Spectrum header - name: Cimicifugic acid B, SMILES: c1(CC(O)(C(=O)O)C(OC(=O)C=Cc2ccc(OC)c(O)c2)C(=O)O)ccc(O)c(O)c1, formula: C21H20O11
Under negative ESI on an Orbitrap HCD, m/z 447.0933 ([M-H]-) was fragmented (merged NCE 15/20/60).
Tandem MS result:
30-100%: 253.0343 [C11H9O7-]
5-30%: 109.0293 [C6H5O2-],123.0450 [C7H7O2-],151.0400 [C8H7O3-],163.0400 [C9H7O3-],165.0556 [C9H9O3-],173.0242 [C10H5O3-],181.0504 [C9H9O4-],189.0191 [C10H5O4-],191.0347 [C10H7O4-],235.0240 [C11H7O6-]
0-5%: 72.9929 [C2HO3-]
